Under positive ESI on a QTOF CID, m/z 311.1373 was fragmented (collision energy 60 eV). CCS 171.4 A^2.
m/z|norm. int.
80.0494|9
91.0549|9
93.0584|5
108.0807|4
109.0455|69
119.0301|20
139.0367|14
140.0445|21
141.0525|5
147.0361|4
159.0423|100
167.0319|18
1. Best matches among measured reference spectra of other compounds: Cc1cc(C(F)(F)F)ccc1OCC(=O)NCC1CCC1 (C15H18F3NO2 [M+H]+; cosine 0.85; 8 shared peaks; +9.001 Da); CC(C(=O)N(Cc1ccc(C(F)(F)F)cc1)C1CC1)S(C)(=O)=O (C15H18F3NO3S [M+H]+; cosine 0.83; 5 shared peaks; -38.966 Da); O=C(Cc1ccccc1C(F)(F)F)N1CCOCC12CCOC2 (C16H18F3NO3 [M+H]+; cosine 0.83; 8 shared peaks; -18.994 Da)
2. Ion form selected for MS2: [M+H]+
3. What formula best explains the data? C16H17F3N2O
4. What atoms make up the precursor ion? C16H18F3N2O+
5. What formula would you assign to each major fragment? 167.0319 C9H5F2O+; 159.0423 C8H6F3+; 108.0807 C7H10N+; 80.0494 C5H6N+
6. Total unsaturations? 8
7. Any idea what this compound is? N-(2-cyanoethyl)-N-(cyclopropylmethyl)-2-[3-(trifluoromethyl)phenyl]acetamide
8. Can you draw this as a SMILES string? N#CCCN(CC1CC1)C(=O)Cc1cccc(C(F)(F)F)c1
